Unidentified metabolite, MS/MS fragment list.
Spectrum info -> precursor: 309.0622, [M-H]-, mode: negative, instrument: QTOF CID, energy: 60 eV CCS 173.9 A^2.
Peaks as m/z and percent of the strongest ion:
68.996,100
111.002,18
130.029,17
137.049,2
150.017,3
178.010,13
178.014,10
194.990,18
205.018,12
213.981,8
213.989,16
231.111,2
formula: C12H14ClF3N2O2
smiles: CN(CCO)C(=O)NC(c1ccc(Cl)cc1)C(F)(F)F
